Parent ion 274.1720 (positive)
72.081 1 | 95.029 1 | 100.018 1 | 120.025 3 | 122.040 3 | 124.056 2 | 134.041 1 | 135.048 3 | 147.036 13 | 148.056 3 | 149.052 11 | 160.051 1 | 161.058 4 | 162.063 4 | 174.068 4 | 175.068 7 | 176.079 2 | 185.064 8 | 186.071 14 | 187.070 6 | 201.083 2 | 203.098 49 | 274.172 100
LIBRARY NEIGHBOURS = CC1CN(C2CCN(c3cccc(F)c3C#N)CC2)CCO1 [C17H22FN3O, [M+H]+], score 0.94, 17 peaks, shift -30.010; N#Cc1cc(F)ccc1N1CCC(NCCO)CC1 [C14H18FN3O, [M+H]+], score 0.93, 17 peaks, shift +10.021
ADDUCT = [M+H]+
NEUTRAL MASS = 273.1641
CANDIDATE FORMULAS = C13H21F2N3O (-2.0 ppm), C16H20FN3 (+2.2 ppm), C15H25ClFN (-4.5 ppm), C10H22F3N3O2 (-6.2 ppm), C11H23N5OS (+8.8 ppm); 7 CHNOPSFCl formulas within 10 ppm
FORMULA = C16H20FN3
PRECURSOR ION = C16H21FN3+
FRAGMENTS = 203.098 C12H12FN2+; 186.071 C12H9FN+; 147.036 C8H4FN2+
NEUTRAL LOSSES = C4H9N (pyrrolidine) to 203.098
RDBE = 8
SMILES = N#Cc1cc(F)ccc1N1CCC(N2CCCC2)CC1
INSTRUMENT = Bruker timsTOF Pro 2
COLLISION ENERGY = stepped 20/40/60 eV
CCS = 157.4
